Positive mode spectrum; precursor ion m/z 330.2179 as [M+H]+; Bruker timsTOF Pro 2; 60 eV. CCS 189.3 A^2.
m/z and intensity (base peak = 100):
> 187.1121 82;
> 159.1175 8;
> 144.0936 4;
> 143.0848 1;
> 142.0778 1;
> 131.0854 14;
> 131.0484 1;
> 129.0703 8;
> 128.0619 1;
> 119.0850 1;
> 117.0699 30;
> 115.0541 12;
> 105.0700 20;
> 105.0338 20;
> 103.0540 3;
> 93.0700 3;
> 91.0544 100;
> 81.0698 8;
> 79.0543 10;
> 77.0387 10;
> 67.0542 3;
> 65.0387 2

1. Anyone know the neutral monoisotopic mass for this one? 329.2103
2. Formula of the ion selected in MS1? C19H28N3O2+
3. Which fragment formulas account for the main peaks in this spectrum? 187.1121 C13H15O+, 117.0699 C9H9+, 91.0544 C7H7+
4. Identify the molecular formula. C19H27N3O2
5. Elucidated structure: c1(C2CCCCC2)ccc(C(=O)NC2CCN(C(N)=O)CC2)cc1
